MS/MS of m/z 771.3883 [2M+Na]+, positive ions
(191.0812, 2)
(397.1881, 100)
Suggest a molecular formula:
C16H30N4O4S
What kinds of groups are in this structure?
lactam, sulfonamide, urea, piperidine
Molecular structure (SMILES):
CCN(C1CCN(C(=O)NC(C)CN2CCCC2=O)CC1)S(C)(=O)=O
What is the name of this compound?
4-(N-ethylmethanesulfonamido)-N-[1-(2-oxopyrrolidin-1-yl)propan-2-yl]piperidine-1-carboxamide
Which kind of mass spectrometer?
Bruker timsTOF Pro 2
Which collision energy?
40 eV
CCS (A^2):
264.2
